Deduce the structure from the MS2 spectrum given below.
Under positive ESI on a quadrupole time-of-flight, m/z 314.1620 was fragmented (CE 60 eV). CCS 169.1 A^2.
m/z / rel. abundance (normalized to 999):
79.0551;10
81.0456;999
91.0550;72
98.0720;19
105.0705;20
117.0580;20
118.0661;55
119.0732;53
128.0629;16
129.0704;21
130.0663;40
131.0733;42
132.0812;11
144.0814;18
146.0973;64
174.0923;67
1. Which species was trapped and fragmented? [M+H]+
2. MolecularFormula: C16H19N5O2
3. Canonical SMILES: O=C(NCc1cccc(N2CCCC2=O)c1)NCc1cc[nH]n1
